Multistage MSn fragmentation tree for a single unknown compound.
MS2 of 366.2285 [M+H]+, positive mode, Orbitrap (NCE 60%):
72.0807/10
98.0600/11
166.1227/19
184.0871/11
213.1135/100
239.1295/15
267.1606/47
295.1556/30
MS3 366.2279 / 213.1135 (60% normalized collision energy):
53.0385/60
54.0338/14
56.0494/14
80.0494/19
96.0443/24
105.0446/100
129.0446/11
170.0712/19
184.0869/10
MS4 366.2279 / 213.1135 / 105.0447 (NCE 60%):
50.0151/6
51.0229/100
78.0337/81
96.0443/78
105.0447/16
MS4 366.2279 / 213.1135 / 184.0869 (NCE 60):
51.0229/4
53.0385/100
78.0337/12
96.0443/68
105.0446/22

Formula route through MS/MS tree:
C21H28N5O+, minus C9H15NO gives C12H13N4+, minus C6H8N2 gives C6H5N2+
C21H28N5O+, minus C9H15NO gives C12H13N4+, minus CH3N gives C11H10N3+
{"formula": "C21H27N5O", "smiles": "CCc1cc(N2CCC(C(=O)N3CCCC3)CC2)nc(-c2ccccn2)n1"}
